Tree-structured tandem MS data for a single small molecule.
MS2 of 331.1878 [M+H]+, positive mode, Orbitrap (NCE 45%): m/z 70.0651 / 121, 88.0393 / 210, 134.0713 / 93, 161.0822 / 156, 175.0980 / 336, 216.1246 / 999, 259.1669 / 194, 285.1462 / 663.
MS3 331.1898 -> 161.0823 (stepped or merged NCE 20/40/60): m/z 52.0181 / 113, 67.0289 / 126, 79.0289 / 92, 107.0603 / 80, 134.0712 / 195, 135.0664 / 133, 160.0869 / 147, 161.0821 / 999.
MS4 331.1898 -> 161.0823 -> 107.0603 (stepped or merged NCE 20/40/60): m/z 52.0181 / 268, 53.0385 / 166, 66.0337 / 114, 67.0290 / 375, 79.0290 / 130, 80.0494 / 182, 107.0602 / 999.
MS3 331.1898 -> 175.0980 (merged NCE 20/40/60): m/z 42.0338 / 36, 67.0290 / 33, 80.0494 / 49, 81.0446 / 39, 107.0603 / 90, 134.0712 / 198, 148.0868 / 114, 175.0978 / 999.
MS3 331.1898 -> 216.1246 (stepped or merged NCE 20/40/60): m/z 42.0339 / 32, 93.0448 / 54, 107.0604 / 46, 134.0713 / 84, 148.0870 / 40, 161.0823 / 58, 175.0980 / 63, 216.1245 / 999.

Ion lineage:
C16H23N6O2+ -(C8H14N2O2)-> C8H9N4+ -(C2H2N2)-> C6H7N2+
C16H23N6O2+ -(C7H12N2O2)-> C9H11N4+
C16H23N6O2+ -(C5H9NO2)-> C11H14N5+
formula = C16H22N6O2
smiles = CCOC(=O)N1CCN(c2nccnc2-n2nc(C)cc2C)CC1
